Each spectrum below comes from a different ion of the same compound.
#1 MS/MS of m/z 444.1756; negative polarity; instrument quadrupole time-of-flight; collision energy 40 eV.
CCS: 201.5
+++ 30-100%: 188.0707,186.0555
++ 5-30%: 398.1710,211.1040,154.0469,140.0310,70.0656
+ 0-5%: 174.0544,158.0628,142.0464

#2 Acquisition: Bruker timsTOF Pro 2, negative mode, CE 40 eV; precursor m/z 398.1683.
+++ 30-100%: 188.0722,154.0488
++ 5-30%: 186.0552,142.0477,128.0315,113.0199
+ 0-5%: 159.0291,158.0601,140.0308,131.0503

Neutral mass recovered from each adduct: 399.1774 from 444.1756 as [M+HCOO]-; 399.1756 from 398.1683 as [M-H]-.
- Formula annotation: C22H23F2N3O2
- Assign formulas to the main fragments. from the [M+HCOO]- precursor, 398.1710 C22H22F2N3O2-; 211.1040 C11H13F2N2-; 188.0707 C11H10NO2-; 186.0555 C11H8NO2-; 154.0469 C8H6F2N-
- What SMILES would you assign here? CN1CC(C(=O)N2CCCN(c3ccc(F)c(F)c3)CC2)c2ccccc2C1=O
